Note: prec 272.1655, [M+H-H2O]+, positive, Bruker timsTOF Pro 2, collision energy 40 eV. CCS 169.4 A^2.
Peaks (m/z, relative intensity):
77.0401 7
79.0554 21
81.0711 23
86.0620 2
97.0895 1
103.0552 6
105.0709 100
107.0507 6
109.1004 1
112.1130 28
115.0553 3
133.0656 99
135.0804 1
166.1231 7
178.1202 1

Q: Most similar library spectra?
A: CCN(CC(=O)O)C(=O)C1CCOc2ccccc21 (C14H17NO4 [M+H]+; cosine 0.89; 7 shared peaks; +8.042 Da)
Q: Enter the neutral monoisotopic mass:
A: 289.1678
Q: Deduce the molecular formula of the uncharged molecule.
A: C17H23NO3
Q: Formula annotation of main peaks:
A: 166.1231 C10H16NO+; 133.0656 C9H9O+; 112.1130 C7H14N+; 105.0709 C8H9+; 103.0552 C8H7+; 81.0711 C6H9+; 79.0554 C6H7+; 77.0401 C6H5+
Q: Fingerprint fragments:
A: 77.0401 = phenyl
Q: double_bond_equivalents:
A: 7
Q: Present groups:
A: amide; alcohol; benzene ring
Q: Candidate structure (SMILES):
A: CN(CC1(O)CCCC1)C(=O)C1CCc2ccccc2O1
